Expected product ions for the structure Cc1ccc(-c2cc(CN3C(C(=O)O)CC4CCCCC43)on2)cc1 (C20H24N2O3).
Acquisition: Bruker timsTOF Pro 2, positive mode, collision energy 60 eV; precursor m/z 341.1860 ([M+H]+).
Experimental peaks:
tall (> 30 %) at m/z 91.0546 [C7H7+], 136.1128 [C9H14N+], 144.0816 [C10H10N+].
medium (5–30 %) at m/z 79.0547 [C6H7+], 88.0396 [C3H6NO2+], 109.1018 [C8H13+], 118.0661 [C8H8N+], 119.0496 [C8H7O+].
